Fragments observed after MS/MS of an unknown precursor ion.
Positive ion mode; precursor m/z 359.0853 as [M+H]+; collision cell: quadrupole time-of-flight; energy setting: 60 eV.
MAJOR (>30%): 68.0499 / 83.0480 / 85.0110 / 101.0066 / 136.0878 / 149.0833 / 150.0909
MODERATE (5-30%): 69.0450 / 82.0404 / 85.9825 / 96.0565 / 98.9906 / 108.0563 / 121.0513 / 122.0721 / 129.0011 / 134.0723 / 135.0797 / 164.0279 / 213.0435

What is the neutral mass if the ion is [M+H]+? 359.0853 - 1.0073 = 358.0780 Da.
136 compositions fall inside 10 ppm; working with C13H18N4O4S2 (+3.0 ppm; RDBE 7).
Annotated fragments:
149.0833 C7H9N4+, loss of C6H10O4S2
136.0878 C7H10N3+, loss of C6H9NO4S2
134.0723 C7H8N3+, loss of C6H11NO4S2
101.0066 C4H5OS+, loss of C9H14N4O3S
85.0110 C4H5S+, loss of C9H14N4O4S
82.0404 C3H4N3+, loss of C10H15NO4S2
68.0499 C4H6N+, loss of C9H13N3O4S2
Substructures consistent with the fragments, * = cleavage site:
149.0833 *Cc1nc2n(n1)CCCC2N*
136.0878 *Cc1nc2n(n1)CCCC2*
134.0723 *Cc1nc2n(n1)CCCC2*
101.0066 *Oc1ccsc1*
Structure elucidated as COCc1nc2n(n1)CCCC2NS(=O)(=O)c1sccc1OC; its formula is C13H18N4O4S2.
